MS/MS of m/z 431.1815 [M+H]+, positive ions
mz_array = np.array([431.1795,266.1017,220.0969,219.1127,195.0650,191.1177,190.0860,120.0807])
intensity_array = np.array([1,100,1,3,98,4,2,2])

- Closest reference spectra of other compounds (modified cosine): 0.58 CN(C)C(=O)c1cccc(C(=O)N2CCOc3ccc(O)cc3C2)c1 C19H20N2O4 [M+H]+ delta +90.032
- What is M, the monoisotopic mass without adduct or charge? 430.1740
- Which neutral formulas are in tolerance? C28H24F2O2 (-0.5 ppm), C22H26N2O7 (+0.5 ppm), C22H30Cl2F2N2 (-2.8 ppm); 84 CHNOPSFCl formulas within 5 ppm
- Give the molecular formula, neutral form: C22H26N2O7
- Any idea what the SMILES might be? COc1cc(C(=O)NCCC(=O)NC(Cc2ccccc2)C(=O)O)cc(OC)c1OC
- Which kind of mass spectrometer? Orbitrap ID-X
- Energy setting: NCE 20
